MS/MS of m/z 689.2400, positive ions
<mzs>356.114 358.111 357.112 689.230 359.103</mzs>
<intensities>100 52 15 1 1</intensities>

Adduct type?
[2M+Na]+
Best-fit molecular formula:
C17H20ClN3O2
Instrument:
Bruker timsTOF Pro 2
Collision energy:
20 eV
Collision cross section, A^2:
255.1
